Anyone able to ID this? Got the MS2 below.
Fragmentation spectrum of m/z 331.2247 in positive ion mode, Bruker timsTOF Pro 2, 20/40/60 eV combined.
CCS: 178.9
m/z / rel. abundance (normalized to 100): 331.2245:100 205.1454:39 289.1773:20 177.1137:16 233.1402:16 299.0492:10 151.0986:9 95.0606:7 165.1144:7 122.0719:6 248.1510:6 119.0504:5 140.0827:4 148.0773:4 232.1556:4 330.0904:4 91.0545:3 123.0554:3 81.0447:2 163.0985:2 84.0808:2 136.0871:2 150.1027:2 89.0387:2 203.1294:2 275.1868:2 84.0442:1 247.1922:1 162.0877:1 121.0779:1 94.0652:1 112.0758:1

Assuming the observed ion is [M+H]+, M is 331.2247 - 1.0073 = 330.2174 Da.
Within 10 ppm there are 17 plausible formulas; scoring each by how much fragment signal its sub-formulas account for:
C14H27FN6O2 -1.6 ppm, 19%
C17H26N6O +1.9 ppm, 71%
C15H31N4O2P -3.1 ppm, 20%
C17H34N2S2 +3.3 ppm, 22%
Flag: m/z 205.1454 has no C17H34N2S2-derived formula; C17H26N6O gives C11H17N4+.
The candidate C17H26N6O wins on explained fragment intensity; error +1.9 ppm, RDBE 8.
Reading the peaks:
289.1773 C14H21N6O+, loss of propene (C3H6)
205.1454 C11H17N4+, loss of C6H10N2O
177.1137 C9H13N4+, loss of C8H14N2O
151.0986 C7H11N4+, loss of C10H16N2O
95.0606 C5H7N2+, loss of C12H20N4O
Structural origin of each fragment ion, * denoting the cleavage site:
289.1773 *N(C)c1nc(C)cc(N2CCCC(c3nc(C)no3)C2)n1
177.1137 *N(*)c1cc(C)nc(N(C)C(C)C)n1
95.0606 *c1cc(C)nc(*)n1
Final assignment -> N,4-dimethyl-6-[3-(3-methyl-1,2,4-oxadiazol-5-yl)piperidin-1-yl]-N-(propan-2-yl)pyrimidin-2-amine, C17H26N6O, o1nc(C)nc1C1CCCN(c2cc(C)nc(N(C)C(C)C)n2)C1
